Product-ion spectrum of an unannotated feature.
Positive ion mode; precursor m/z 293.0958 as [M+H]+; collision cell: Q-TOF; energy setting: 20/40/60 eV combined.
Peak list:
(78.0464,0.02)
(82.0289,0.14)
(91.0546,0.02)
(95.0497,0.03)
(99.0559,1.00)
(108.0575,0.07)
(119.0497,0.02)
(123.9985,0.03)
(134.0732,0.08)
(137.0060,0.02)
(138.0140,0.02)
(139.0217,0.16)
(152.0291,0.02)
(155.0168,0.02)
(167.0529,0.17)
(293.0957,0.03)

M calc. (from [M+H]+): 293.0958 - 1.0073 = 292.0885 Da
Neutral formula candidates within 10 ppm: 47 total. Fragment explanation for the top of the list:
C12H10F2N6O +0.4 ppm, 77%
C14H16N2O3S +1.2 ppm, 100%
C11H17FN2O4S -2.7 ppm, 100%
C9H17ClN6OS +4.2 ppm, 100%
C8H17N6O2PS +4.8 ppm, 100%
Coverage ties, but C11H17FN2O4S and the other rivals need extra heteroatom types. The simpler C14H16N2O3S is right (+1.2 ppm; RDBE 8).
Candidate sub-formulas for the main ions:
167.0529 C9H11OS+, loss of C5H6N2O2
139.0217 C7H7OS+, loss of C7H10N2O2
108.0575 C7H8O+, loss of C7H9N2O2S
99.0559 C4H7N2O+, loss of C10H10O2S
95.0497 C6H7O+, loss of C8H10N2O2S
82.0289 C4H4NO+, loss of C10H13NO2S
Portions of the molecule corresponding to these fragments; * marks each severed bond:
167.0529 *C(C)Sc1ccc(OC)cc1
139.0217 *Sc1ccc(OC)cc1
108.0575 *c1ccc(OC)cc1
99.0559 *Nc1cc(C)no1
What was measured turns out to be COc1ccc(SC(C)C(=O)Nc2cc(C)no2)cc1, i.e. C14H16N2O3S.
